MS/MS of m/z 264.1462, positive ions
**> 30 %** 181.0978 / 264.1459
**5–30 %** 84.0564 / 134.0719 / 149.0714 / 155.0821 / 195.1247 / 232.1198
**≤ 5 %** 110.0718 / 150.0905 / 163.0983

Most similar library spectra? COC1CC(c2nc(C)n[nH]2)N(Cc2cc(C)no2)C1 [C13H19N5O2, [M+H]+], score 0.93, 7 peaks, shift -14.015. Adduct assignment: [M+H]+. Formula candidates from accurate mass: C9H18FN5O3 (-1.7 ppm), C12H17N5O2 (+2.7 ppm), C12H25NOS2 (+4.4 ppm), C11H21NO6 (+7.7 ppm); 8 CHNOPSFCl formulas within 10 ppm. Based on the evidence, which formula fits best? C12H17N5O2. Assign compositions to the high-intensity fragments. 232.1198 C11H14N5O+, 195.1247 C9H15N4O+, 181.0978 C9H13N2O2+, 149.0714 C8H9N2O+, 84.0564 C3H6N3+. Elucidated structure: COC1CC(c2nc(C)n[nH]2)N(Cc2ccno2)C1. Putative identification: 5-[(2S,4R)-4-methoxy-1-[(1,2-oxazol-5-yl)methyl]pyrrolidin-2-yl]-3-methyl-1H-1,2,4-triazole. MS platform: Bruker timsTOF Pro 2. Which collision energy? 20 eV. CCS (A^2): 158.1.
